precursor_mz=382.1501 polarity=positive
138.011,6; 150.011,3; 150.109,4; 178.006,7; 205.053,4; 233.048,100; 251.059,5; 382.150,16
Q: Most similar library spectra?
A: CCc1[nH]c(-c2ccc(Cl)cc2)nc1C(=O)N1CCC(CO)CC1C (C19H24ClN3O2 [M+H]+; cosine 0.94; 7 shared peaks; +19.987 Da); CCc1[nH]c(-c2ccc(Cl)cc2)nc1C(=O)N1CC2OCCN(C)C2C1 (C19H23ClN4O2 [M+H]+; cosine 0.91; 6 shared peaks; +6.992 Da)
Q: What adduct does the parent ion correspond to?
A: [M+H]+
Q: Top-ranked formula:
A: C19H22ClF2N3O
Q: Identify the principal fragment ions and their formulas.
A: 233.048 C12H10ClN2O+; 205.053 C11H10ClN2+; 150.109 C7H14F2N+
Q: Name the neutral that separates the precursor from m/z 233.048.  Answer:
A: C7H13F2N
Q: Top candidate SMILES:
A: CCc1[nH]c(-c2ccc(Cl)cc2)nc1C(=O)N(C)C1CCC(F)(F)CC1
Q: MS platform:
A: Bruker timsTOF Pro 2
Q: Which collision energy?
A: 20/40/60 eV combined
Q: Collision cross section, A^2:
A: 199.3
